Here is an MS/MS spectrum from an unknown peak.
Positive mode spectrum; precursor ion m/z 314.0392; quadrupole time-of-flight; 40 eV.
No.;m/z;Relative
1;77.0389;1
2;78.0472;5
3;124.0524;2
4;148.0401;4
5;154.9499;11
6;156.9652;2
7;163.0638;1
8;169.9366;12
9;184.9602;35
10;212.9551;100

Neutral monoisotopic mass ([M+H]+): 314.0392 - 1.0073 = 313.0319 Da
Elemental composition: C13H16BrNO3, +1.8 ppm, RDBE 6.
Which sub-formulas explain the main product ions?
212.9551 C8H6BrO2+, loss of C5H11NO
184.9602 C7H6BrO+, loss of C6H11NO2
169.9366 C6H3BrO+, loss of C7H14NO2
154.9499 C6H4Br+, loss of C7H13NO3
78.0472 C6H6+, loss of C7H11BrNO3
Cleaved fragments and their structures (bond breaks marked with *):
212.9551 *C(=O)c1cc(OC)ccc1Br
184.9602 *c1cc(OC)ccc1Br
169.9366 *Oc1ccc(Br)c(*)c1
154.9499 *c1ccc(Br)c(*)c1
The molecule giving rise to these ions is CCOC1CN(C(=O)c2cc(OC)ccc2Br)C1 (C13H16BrNO3).
